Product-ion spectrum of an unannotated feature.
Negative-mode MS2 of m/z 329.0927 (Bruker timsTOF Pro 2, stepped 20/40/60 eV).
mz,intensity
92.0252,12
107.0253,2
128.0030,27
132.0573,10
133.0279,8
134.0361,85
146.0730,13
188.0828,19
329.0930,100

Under [M-H]-, neutral M equals 329.0927 + 1.0073 = 330.1000 Da.
Elemental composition C15H15ClN6O (+1.2 ppm, RDBE 11), picked from 79 formulas within 10 ppm.
So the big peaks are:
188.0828 C10H10N3O-, loss of C5H4ClN3
146.0730 C8H8N3-, loss of C7H6ClN3O
134.0361 C6H4N3O-, loss of C9H10ClN3
132.0573 C7H6N3-, loss of C8H8ClN3O
128.0030 C4H3ClN3-, loss of C11H11N3O
92.0252 C4H2N3-, loss of C11H12ClN3O
Matched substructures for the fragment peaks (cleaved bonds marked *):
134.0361 *n1c(=O)[nH]c2cccnc21
128.0030 *N(*)c1ncncc1Cl
Correct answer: O=c1[nH]c2cccnc2n1C1CCN(c2ncncc2Cl)CC1 with formula C15H15ClN6O
